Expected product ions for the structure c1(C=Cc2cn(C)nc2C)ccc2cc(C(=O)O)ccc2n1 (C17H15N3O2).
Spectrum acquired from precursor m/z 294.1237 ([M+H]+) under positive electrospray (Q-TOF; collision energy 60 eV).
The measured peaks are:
101.0391 177
128.0502 358 C9H6N+
166.0657 412 C12H8N+
167.0735 999
172.0393 444 C10H6NO2+
178.0661 206
191.0704 291
192.0729 218
193.0781 204
205.0790 178
211.0630 345
237.0668 170
CCS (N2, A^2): 167.6
